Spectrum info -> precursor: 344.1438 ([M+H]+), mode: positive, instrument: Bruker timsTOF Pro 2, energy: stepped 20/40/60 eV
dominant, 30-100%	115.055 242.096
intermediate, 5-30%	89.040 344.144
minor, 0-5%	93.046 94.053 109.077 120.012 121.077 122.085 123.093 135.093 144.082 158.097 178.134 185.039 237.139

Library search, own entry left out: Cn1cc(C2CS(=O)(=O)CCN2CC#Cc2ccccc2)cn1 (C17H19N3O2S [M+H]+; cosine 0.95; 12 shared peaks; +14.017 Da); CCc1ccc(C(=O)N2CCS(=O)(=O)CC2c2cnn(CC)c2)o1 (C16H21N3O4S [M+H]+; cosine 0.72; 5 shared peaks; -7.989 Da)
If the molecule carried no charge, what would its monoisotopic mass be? 343.1354
Identify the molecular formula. C18H21N3O2S
What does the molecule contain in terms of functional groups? sulfone, tertiary amine, benzene ring, pyrazole, alkyne
Tentative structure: CCn1cc(C2CS(=O)(=O)CCN2CC#Cc2ccccc2)cn1
